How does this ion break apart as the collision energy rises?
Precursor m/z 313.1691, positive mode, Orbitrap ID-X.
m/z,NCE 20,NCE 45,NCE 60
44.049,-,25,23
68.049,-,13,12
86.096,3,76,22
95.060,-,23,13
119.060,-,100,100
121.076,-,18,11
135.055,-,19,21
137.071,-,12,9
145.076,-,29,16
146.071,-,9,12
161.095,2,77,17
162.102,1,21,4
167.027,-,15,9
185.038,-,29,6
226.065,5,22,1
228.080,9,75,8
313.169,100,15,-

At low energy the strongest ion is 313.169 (C14H25N4O2S+), but at high energy 119.060 (C7H7N2+) outgrows it.
Adduct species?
[M+H]+
Exercise: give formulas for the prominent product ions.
228.080 C9H14N3O2S+; 226.065 C9H12N3O2S+; 185.038 C7H9N2O2S+; 167.027 C7H7N2OS+; 162.102 C9H12N3+; 161.095 C9H11N3+; 145.076 C9H9N2+; 121.076 C7H9N2+
Proposed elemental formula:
C14H24N4O2S
Translate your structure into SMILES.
CCNS(=O)(=O)c1cccnc1N1CCN(C(C)C)CC1
